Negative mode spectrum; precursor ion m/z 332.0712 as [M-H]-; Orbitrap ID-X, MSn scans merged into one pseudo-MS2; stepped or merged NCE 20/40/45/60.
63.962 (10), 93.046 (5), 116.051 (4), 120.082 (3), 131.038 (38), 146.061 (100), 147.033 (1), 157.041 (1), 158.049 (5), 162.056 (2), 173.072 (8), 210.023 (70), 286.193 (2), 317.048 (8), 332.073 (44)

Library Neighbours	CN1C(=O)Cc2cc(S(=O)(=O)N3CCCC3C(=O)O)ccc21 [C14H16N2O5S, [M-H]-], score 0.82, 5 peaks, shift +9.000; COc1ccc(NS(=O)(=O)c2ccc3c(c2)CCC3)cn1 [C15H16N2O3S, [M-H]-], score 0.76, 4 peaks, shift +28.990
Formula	C15H15N3O4S
Precursor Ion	C15H14N3O4S-
Fragments	317.048 C14H11N3O4S-, 210.023 C9H8NO3S-, 146.061 C9H8NO-, 131.038 C8H5NO-, 116.051 C8H6N-, 93.046 C5H5N2-, 63.962 O2S-
Smiles	COc1ccc(NS(=O)(=O)c2ccc3c(c2)CC(=O)N3C)cn1
